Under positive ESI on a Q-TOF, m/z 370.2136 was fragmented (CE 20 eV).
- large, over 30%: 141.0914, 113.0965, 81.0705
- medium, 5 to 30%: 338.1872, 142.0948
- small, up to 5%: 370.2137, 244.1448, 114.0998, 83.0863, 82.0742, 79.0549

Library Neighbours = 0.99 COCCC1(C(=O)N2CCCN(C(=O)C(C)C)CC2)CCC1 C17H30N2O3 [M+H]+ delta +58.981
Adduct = [M+H]+
Formula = C21H27N3O3
Rdbe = 10
Smiles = COCCC1(C(=O)N2CCN(C(=O)c3cc4ccccc4[nH]3)CC2)CCC1
